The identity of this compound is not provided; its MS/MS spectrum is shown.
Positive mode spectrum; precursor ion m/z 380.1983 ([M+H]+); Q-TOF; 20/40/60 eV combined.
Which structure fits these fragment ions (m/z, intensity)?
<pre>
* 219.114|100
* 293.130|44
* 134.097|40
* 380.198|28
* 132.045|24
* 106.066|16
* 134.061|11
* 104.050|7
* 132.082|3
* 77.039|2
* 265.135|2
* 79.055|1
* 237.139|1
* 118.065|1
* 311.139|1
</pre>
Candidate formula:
C22H25N3O3
Best-matching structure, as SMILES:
CC1Cc2ccccc2N1C(=O)CNc1cccc(C(=O)N2CCOCC2)c1
